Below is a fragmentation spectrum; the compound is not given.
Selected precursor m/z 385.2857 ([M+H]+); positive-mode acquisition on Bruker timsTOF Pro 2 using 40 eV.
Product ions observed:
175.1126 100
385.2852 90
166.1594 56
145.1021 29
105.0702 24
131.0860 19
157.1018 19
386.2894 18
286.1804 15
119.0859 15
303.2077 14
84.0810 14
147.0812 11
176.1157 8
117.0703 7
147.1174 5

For [M+H]+ the neutral molecule weighs 385.2857 - 1.0073 = 384.2784.
With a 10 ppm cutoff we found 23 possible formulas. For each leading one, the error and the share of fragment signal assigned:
C17H36N8S +0.2 ppm, 52%
C24H36N2O2 +1.9 ppm, 92%
C19H37ClN6 +4.2 ppm, 72%
C17H33FN8O +6.0 ppm, 83%
C20H32N8 +8.9 ppm, 53%
Most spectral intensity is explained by C24H36N2O2; it sits at +1.9 ppm with RDBE 8.
Top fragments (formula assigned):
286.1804 C18H24NO2+, loss of C6H13N
175.1126 C12H15O+, loss of C12H22N2O
166.1594 C11H20N+, loss of C13H17NO2
157.1018 C12H13+, loss of C12H24N2O2
145.1021 C11H13+, loss of C13H24N2O2
131.0860 C10H11+, loss of C14H26N2O2
105.0702 C8H9+, loss of C16H28N2O2
Putative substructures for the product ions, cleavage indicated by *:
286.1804 *CCC(CC*)NC(=O)C1(c2ccc(C)cc2)CCOCC1
175.1126 *C1(c2ccc(C)cc2)CCOCC1
166.1594 *C1CCN(C2CCCCC2)CC1
Assigned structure Cc1ccc(C2(C(=O)NC3CCN(C4CCCCC4)CC3)CCOCC2)cc1; molecular formula C24H36N2O2.
